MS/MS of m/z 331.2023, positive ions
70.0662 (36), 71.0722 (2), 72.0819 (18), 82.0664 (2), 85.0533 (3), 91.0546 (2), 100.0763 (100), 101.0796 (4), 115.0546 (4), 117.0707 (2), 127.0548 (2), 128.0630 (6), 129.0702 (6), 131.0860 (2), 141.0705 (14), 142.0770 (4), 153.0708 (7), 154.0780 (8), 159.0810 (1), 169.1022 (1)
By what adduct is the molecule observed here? [M+H]+
Neutral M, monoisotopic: 330.1943
Formula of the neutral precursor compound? C19H26N2O3
What's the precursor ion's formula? C19H27N2O3+
What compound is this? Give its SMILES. CN1CCOC(C(=O)N2CCC3(CC2)OCCc2ccccc23)C1
Compound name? 1'-(4-methylmorpholine-2-carbonyl)-3,4-dihydrospiro[2-benzopyran-1,4'-piperidine]
Instrument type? Bruker timsTOF Pro 2
Energy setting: 60 eV
Collision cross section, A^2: 183.7
